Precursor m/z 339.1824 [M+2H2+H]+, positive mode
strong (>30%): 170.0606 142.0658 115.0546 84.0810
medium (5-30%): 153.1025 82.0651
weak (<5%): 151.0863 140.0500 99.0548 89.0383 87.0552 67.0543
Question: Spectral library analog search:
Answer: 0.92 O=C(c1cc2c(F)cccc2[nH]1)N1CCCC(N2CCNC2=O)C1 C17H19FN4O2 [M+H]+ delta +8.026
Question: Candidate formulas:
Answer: C18H23ClN2O2 (-2.9 ppm), C11H22N6O4S (+4.5 ppm), C14H26F4S2 (+7.8 ppm); 57 CHNOPSFCl formulas within 10 ppm
Question: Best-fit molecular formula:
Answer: C18H23ClN2O2
Question: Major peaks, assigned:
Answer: 170.0606 C11H8NO+, 142.0658 C10H8N+, 115.0546 C9H7+, 84.0810 C5H10N+, 82.0651 C5H8N+
Question: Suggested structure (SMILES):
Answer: CCCC(=O)N1CCCC1C(=O)NC1CC1c1ccccc1Cl
Question: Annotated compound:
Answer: 1-butanoyl-N-[2-(2-chlorophenyl)cyclopropyl]pyrrolidine-2-carboxamide
Question: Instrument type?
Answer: Bruker timsTOF Pro 2
Question: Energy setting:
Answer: 60 eV
Question: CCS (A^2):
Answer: 177.0
